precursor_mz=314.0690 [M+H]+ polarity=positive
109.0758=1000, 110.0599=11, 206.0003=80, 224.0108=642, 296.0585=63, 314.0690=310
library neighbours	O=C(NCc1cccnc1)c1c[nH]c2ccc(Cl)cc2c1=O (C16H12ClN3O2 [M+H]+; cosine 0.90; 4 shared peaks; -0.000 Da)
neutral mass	313.0618
formula	C16H12ClN3O2
fragments	296.0585 C16H11ClN3O+; 206.0003 C10H5ClNO2+; 109.0758 C6H9N2+
smiles	Cc1cccnc1NC(=O)c1c[nH]c2c(Cl)cccc2c1=O
instrument	Orbitrap ID-X
collision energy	30% (normalized)
